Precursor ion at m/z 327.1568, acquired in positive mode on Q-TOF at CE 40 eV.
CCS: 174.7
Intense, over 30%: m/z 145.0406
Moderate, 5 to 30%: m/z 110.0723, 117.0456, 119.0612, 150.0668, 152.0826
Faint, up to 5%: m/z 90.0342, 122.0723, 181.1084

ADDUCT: [M+H]+
FORMULA: C16H18N6O2
SMILES: CN(CC1OCCC1c1ncn[nH]1)C(=O)c1cnc2ccccn12
